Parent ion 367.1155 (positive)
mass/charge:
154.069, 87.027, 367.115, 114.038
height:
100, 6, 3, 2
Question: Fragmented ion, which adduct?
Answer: [M+H]+
Question: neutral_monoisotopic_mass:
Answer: 366.1072
Question: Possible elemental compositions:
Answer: C11H20Cl2N8O2 (-1.1 ppm), C9H15F5N6O4 (+2.0 ppm), C17H22N2O3S2 (+2.8 ppm), C19H23ClO3S (+7.0 ppm), C15H21F3N2OS2 (+9.5 ppm); 126 CHNOPSFCl formulas within 10 ppm
Question: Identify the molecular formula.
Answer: C17H22N2O3S2
Question: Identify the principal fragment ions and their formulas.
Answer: 154.069 C8H12NS+
Question: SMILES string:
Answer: Cc1ccc(S(C)(=O)=O)cc1C(=O)NC(C)(C)c1nc(C)c(C)s1
Question: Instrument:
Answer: Bruker timsTOF Pro 2
Question: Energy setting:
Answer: stepped 20/40/60 eV
Question: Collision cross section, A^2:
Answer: 191.8
